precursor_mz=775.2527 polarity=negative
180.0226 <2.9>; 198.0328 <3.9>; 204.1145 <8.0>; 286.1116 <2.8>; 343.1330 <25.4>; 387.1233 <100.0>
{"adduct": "[2M-H]-", "neutral_mass": "388.1302", "formula": "C19H21ClN4O3", "precursor_ion": "C38H41Cl2N8O6-", "fragments": "387.1233 C19H20ClN4O3-, 343.1330 C18H20ClN4O-, 204.1145 C11H14N3O-", "smiles": "c1cncc(N2CCC(C(=O)N(CC(=O)O)Cc3ccc(Cl)cc3)CC2)n1", "name": "2-{N-[(4-chlorophenyl)methyl]-1-[1-(pyrazin-2-yl)piperidin-4-yl]formamido}acetic acid", "instrument": "Bruker timsTOF Pro 2", "collision_energy": "40 eV", "ccs": "281.1"}
